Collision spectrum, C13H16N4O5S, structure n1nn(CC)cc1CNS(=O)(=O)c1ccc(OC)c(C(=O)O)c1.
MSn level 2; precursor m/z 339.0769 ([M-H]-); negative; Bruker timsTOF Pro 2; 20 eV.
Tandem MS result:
171.0114 21
186.0225 42
235.0543 7
237.0334 4
267.0557 9
267.0798 9
295.0868 100
